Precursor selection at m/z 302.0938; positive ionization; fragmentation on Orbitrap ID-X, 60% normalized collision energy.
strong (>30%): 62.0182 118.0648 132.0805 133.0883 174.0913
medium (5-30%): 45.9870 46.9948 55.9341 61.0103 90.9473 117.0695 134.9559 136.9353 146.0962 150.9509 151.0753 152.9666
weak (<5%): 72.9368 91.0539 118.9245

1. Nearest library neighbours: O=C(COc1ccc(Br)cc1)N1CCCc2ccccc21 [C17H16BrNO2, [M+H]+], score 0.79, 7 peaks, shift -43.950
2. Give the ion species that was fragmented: [M+H]+
3. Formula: C17H16ClNO2
4. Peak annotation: 174.0913 C11H12NO+; 132.0805 C9H10N+; 118.0648 C8H8N+
5. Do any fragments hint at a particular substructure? 91.0539 = benzyl/tropylium
6. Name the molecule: 1-[(2-chlorophenoxy)acetyl]-1,2,3,4-tetrahydroquinoline
7. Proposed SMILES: c12ccccc1N(C(=O)COc1ccccc1Cl)CCC2
